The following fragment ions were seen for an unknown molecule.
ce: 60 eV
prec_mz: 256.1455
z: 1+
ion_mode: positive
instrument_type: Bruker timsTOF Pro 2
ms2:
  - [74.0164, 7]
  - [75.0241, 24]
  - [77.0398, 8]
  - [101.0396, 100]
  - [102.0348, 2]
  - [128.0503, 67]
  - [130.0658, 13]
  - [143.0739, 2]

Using [M+H]+, the arithmetic 256.1455 - 1.0073 gives 255.1382 Da for M.
Mass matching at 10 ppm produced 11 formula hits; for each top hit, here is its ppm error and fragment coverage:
C12H18FN3O2 -0.3 ppm, 18%
C13H22NO2P -2.3 ppm, 18%
C15H17N3O +4.2 ppm, 100%
C7H21N5O3S +6.7 ppm, 30%
C12H21N3OS -9.1 ppm, 18%
Only C15H17N3O explains m/z 130.0658, assigning it to C9H8N+; C7H21N5O3S does not.
Given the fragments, C15H17N3O is the most plausible formula (+4.2 ppm; RDBE 9).
Proposed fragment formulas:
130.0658 C9H8N+, loss of C6H10N2O
128.0503 C9H6N+, loss of C6H12N2O
77.0398 C6H5+, loss of C9H13N3O; phenyl
Give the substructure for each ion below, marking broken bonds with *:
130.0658 *c1ccnc2ccccc12
128.0503 *c1ccnc2ccccc12
In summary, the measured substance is CN1CCN(C(=O)c2ccnc3ccccc23)CC1, of composition C15H17N3O.
